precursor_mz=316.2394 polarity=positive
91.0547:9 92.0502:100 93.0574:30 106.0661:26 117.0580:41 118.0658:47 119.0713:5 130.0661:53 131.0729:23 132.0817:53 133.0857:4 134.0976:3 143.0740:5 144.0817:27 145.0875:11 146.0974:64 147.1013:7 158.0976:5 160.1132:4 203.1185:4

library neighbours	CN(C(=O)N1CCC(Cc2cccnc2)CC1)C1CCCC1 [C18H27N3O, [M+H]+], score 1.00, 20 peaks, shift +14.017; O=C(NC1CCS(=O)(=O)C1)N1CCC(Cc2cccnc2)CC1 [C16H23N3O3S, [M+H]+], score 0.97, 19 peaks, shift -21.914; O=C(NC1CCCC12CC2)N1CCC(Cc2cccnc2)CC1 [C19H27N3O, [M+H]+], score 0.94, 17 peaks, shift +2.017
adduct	[M+H]+
formula	C19H29N3O
smiles	CC(C)CC1CC1NC(=O)N1CCC(Cc2cccnc2)CC1
name	rac-N-[(1R,2R)-2-(2-methylpropyl)cyclopropyl]-4-[(pyridin-3-yl)methyl]piperidine-1-carboxamide
instrument	Bruker timsTOF Pro 2
collision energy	60 eV
ccs	182.6
